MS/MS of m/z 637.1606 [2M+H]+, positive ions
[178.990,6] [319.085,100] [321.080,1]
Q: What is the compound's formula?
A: C16H15ClN2O3
Q: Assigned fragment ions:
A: 319.085 C16H16ClN2O3+, 178.990 C9H4ClO2+
Q: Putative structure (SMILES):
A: O=C1CCC2(CCN(C(=O)c3oc4ccccc4c3Cl)C2)N1
Q: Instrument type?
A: Bruker timsTOF Pro 2
Q: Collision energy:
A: 40 eV
Q: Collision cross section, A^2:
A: 220.0
